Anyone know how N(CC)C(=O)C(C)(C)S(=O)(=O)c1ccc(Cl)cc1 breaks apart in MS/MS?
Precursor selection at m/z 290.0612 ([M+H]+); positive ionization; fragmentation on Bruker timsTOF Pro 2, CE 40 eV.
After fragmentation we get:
Major, >30%: 86.0972 [C5H12N+] 158.9673 [C6H4ClOS+]
Moderate, 5-30%: 87.0686 [C4H9NO+] 100.0764 [C5H10NO+] 114.0918 [C6H12NO+] 115.0995 [C6H13NO+] 130.9724 [C5H4ClS+]
Minor, <5%: 72.0451 [C3H6NO+] 111.0003 [C6H4Cl+] 125.0159 [C7H6Cl+] 153.0477
CCS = 159.0
